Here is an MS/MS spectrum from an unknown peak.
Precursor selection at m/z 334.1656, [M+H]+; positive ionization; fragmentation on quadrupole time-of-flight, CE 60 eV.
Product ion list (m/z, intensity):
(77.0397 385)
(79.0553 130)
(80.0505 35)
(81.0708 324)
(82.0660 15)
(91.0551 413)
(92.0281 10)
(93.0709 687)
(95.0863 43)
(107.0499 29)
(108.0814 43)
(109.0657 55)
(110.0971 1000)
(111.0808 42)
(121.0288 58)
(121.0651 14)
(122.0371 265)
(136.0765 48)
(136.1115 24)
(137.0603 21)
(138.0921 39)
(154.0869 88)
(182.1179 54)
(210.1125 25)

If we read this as [M+H]+, the neutral should be 334.1656 - 1.0073 = 333.1583 Da.
Candidates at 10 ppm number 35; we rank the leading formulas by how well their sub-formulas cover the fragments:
C11H23N7O3S 0.0 ppm, 99%
C18H23NO5 +2.1 ppm, 99%
C12H24N5O4P +5.2 ppm, 99%
C16H20FN5O2 -5.3 ppm, 99%
Coverage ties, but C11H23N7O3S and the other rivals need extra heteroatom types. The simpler C18H23NO5 is right (+2.1 ppm; RDBE 8).
Fragment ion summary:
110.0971 C7H12N+, loss of C11H12O5
93.0709 C7H9+, loss of C11H15NO5
91.0551 C7H7+, loss of C11H17NO5
81.0708 C6H9+, loss of C12H15NO5
77.0397 C6H5+, loss of C12H19NO5; phenyl
The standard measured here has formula C18H23NO5 and structure COc1ccccc1OCCC(=O)N1CC2CCCC2(C(=O)O)C1.
